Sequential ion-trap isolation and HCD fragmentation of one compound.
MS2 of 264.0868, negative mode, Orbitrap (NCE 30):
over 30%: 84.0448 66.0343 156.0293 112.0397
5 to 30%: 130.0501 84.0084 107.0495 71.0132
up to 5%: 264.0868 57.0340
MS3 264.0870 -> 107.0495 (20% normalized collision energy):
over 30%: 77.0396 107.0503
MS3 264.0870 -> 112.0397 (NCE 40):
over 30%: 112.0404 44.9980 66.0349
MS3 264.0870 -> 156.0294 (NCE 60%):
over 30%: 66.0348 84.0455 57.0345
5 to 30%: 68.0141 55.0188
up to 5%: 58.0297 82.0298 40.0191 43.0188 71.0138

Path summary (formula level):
C13H14NO5- -(C6H7NO4)-> C7H7O-
C13H14NO5- -(C8H8O3)-> C5H6NO2-
C13H14NO5- -(C7H8O)-> C6H6NO4-
Q: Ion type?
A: [M-H]-
Q: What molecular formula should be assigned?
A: C13H15NO5
Q: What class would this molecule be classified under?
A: Carboxylic acids and derivatives
Q: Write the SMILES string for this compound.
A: O=C(O)C1CC(O)CN1C(=O)OCc1ccccc1
